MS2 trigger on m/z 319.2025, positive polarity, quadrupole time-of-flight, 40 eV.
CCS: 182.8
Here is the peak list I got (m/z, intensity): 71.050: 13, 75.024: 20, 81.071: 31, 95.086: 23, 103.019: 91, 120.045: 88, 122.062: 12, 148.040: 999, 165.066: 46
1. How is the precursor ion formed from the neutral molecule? [M+H]+
2. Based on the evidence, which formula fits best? C18H26N2O3
3. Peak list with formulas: 165.066 C8H9N2O2+, 148.040 C8H6NO2+, 120.045 C7H6NO+, 103.019 C7H3O+, 81.071 C6H9+
4. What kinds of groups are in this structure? amide; benzene ring
5. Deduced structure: c1cc(C(=O)NCC2CCCOC2C(C)(C)C)ccc1C(N)=O
